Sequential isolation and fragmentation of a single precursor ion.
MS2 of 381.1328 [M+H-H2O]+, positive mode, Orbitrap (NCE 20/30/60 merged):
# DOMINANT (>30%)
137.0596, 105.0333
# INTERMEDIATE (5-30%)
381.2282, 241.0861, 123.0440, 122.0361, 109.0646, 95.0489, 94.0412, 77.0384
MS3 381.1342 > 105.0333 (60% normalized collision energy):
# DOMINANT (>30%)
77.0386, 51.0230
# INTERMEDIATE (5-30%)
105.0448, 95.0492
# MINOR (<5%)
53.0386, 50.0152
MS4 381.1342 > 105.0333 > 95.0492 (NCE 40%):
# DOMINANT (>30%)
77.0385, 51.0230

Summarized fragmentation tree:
C22H21O6+ -(C15H16O5)-> C7H5O+
Question: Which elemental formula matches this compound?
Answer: C22H22O7
Question: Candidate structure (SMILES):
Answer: COC1C=C(COC(=O)c2ccccc2)C(O)C(OC(=O)c2ccccc2)C1O
